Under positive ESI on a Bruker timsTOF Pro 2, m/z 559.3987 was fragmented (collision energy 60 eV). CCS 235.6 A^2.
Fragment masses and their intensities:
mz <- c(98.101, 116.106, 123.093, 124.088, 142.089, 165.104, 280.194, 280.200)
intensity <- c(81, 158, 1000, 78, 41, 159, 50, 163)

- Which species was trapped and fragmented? [2M+H]+
- Precursor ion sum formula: C30H51N6O4+
- What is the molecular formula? C15H25N3O2
- Double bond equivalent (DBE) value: 5
- Resolved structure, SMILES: CCC1CN(C(=O)CC(C)c2c(C)n[nH]c2C)CC1O
